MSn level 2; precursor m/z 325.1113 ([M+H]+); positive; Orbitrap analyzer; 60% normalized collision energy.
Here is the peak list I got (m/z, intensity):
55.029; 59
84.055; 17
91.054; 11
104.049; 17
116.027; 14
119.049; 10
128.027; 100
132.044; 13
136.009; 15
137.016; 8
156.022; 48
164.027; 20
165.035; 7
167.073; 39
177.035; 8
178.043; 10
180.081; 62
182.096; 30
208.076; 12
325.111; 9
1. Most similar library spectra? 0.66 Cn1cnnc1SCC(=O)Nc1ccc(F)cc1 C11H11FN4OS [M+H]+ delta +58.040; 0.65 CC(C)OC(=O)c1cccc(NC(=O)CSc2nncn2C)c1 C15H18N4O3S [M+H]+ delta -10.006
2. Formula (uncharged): C17H16N4OS
3. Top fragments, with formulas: 182.096 C13H12N+; 180.081 C13H10N+; 167.073 C12H9N+; 156.022 C5H6N3OS+; 128.027 C4H6N3S+
4. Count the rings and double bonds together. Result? 12
5. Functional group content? amide, thioether, benzene ring
6. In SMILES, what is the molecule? n1cn(C)c(SCC(=O)N(c2ccccc2)c2ccccc2)n1
